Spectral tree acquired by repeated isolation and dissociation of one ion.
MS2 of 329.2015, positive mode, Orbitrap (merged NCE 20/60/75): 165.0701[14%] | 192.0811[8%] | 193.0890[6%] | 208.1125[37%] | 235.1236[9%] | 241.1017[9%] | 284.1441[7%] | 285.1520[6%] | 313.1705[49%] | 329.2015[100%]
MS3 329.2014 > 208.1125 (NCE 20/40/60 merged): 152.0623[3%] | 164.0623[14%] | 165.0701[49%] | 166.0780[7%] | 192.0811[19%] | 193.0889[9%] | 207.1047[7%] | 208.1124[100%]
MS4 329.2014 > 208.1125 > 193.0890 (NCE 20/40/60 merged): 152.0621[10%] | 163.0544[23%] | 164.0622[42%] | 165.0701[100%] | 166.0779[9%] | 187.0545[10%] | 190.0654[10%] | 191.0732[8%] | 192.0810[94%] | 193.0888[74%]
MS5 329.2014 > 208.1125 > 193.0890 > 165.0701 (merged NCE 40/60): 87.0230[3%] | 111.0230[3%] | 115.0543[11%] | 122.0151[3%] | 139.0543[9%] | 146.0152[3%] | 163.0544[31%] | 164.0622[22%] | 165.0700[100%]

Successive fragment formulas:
C23H25N2+ -(C8H11N)-> C15H14N+ -(CH3)-> C14H11N+ -(CH2N)-> C13H9+
Question: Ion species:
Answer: [M]+
Question: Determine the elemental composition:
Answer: C23H25N2+
Question: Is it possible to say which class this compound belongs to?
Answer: Diphenylmethanes
Question: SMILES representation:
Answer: c1cccc(C(=C2C=CC(=[N+](C)C)C=C2)c2ccc(N(C)C)cc2)c1
Question: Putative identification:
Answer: Malachite green cation
